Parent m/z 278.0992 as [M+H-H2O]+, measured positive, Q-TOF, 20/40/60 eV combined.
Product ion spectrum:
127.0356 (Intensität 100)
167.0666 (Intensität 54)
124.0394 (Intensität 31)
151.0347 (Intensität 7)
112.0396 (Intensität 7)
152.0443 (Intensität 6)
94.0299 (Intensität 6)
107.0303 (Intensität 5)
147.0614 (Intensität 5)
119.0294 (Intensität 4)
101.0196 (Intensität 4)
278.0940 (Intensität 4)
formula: C15H15F2NO3
groups: carboxylic acid, amide, benzene ring, aryl fluoride
smiles: O=C(O)C1CC1C(=O)NC(c1cc(F)ccc1F)C1CC1
